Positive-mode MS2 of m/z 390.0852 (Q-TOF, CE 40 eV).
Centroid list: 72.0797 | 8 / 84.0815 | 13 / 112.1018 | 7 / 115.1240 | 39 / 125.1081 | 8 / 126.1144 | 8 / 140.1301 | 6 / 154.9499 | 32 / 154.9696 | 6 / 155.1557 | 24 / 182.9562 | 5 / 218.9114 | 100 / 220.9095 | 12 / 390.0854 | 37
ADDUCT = [M+H]+
FORMULA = C15H24BrN3O2S
SMILES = c1(S(=O)(=O)NCC(C)N2CCN(CC)CC2)ccc(Br)cc1
